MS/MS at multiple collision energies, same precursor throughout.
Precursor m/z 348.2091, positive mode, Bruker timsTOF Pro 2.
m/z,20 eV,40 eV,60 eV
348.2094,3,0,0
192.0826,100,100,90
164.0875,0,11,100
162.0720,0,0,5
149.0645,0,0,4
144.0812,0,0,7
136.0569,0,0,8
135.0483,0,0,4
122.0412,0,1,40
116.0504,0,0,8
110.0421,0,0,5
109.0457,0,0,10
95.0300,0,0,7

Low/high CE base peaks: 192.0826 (C11H11FNO+) / 164.0875 (C10H11FN+).
{"adduct": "[M+H]+", "fragments": "192.0826 C11H11FNO+, 164.0875 C10H11FN+, 122.0412 C7H5FN+", "formula": "C19H26FN3O2", "smiles": "c1cc(C(=O)N2CCCC(NC(=O)CC)C2)cc(F)c1N1CCCC1"}
